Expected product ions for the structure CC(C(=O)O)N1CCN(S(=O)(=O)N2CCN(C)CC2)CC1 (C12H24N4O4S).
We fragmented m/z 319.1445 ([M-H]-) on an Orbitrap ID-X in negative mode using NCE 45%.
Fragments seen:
mz,intensity,formula
63.962,999,O2S-
64.970,954,HO2S-
70.066,113,C4H8N-
79.957,162,O3S-
91.981,768,CH2NO2S-
139.087,803,C7H11N2O-
141.066,420,C6H9N2O2-
163.054,133,C5H11N2O2S-
177.070,226,C6H13N2O2S-
178.065,232,C5H12N3O2S-
219.044,119,C7H11N2O4S-
275.154,902,C11H23N4O2S-
